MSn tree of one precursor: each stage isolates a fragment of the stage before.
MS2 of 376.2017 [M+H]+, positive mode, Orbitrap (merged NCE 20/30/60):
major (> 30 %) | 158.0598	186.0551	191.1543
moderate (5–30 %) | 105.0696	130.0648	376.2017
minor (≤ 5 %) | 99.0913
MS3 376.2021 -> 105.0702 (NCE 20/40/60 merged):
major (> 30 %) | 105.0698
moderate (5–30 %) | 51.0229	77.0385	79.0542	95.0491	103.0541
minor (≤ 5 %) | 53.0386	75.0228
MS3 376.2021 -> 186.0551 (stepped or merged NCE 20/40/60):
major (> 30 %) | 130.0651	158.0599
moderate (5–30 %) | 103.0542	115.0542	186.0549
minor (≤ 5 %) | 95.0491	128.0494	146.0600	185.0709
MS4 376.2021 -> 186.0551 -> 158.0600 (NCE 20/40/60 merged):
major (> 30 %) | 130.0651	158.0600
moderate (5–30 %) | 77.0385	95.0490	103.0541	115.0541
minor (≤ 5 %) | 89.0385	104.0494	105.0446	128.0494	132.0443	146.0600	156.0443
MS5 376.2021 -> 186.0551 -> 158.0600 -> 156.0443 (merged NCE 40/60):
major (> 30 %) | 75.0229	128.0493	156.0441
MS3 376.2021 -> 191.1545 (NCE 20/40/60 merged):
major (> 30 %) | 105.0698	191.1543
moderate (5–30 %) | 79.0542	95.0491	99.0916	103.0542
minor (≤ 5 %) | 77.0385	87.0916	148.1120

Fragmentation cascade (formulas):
C23H26N3O2+ -(C15H17N3O2)-> C8H9+
C23H26N3O2+ -(C12H18N2)-> C11H8NO2+ -(CO)-> C10H8NO+ -(H2)-> C10H6NO+
C23H26N3O2+ -(C11H7NO2)-> C12H19N2+
Elemental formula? C23H25N3O2
Molecular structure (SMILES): O=C(Cc1cc2ccccc2[nH]c1=O)N1CCN(CCc2ccccc2)CC1
